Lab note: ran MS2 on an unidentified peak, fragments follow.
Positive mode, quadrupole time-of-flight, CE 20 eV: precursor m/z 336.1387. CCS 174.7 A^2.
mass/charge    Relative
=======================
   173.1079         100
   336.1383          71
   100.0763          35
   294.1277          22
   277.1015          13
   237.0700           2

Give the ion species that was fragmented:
[M+H]+
Chemical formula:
C16H21N3O3S
Structure, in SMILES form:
CC(=O)NCCCS(=O)(=O)c1nccn1-c1ccc(C)cc1C
